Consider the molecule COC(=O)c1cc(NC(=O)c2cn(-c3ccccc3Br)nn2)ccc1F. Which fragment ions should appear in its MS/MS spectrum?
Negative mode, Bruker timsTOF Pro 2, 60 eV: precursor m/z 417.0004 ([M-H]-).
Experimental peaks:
{"mz": [78.9195, 193.9600, 133.0339, 133.0314, 113.0274, 193.9651, 113.0253, 192.0476, 109.0353], "height": [100, 9, 6, 5, 4, 3, 2, 2, 2], "annotation": ["Br-", "", "", "", "", "", "", "", ""]}
Collision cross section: 193.7
